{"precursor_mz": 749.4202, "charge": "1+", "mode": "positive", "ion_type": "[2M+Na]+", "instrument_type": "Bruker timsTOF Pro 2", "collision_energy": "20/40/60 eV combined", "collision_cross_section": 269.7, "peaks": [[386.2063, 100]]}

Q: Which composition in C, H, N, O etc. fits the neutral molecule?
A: C19H29N3O4
Q: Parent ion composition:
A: C38H58N6NaO8+
